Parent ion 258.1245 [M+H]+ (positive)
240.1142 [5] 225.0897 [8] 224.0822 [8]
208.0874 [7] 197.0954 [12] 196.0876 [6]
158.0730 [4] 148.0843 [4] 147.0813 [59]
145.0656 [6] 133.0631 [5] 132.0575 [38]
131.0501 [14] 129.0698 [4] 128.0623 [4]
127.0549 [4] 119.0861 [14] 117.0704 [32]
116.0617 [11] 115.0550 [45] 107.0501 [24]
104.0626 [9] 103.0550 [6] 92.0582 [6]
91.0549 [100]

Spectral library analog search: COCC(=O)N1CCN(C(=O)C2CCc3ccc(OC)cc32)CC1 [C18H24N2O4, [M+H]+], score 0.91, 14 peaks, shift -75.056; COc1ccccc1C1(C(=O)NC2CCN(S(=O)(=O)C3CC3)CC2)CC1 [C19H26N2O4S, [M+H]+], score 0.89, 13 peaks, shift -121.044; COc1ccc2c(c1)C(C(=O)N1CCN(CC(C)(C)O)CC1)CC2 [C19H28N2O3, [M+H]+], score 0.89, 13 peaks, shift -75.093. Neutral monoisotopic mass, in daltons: 257.1164. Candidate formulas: C7H15N9S (+0.4 ppm), C9H18F3N3S (-0.5 ppm), C11H16FN3O3 (-1.3 ppm), C14H15N3O2 (+3.1 ppm); 16 CHNOPSFCl formulas within 10 ppm. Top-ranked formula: C14H15N3O2. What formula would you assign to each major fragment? 147.0813 C10H11O+; 115.0550 C9H7+; 91.0549 C7H7+. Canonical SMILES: COc1cccc(C2(C(=O)Nc3cc[nH]n3)CC2)c1. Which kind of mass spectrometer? Bruker timsTOF Pro 2. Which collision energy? 40 eV. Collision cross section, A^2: 159.3.
